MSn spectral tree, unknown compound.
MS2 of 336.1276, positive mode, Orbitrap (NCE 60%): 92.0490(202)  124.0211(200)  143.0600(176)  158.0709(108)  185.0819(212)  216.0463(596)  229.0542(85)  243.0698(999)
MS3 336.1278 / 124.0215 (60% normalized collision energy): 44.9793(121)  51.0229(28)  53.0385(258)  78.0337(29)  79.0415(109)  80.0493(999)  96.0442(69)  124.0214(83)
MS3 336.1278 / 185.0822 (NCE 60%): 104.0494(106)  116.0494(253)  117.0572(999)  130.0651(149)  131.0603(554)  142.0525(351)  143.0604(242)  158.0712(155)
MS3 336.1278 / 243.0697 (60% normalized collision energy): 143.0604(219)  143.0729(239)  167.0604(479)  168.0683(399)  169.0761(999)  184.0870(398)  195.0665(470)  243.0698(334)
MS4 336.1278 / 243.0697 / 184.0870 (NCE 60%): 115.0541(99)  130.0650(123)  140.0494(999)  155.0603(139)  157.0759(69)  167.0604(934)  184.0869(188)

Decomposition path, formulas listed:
C18H18N5S+, minus C12H12N4 gives C6H6NS+
C18H18N5S+, minus C8H9NS gives C10H9N4+
C18H18N5S+, minus C6H7N gives C12H11N4S+, minus CHNS gives C11H10N3+
Adduct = [M+H]+
Formula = C18H17N5S
Smiles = CCn1c(SCc2cccnc2)nnc1-c1c[nH]c2ccccc12
